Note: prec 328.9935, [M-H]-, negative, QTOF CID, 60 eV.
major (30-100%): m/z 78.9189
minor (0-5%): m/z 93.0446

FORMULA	C15H11BrN2O2
PRECURSOR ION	C15H10BrN2O2-
SMILES	O=C(Nc1ccccn1)C1=Cc2cc(Br)ccc2OC1
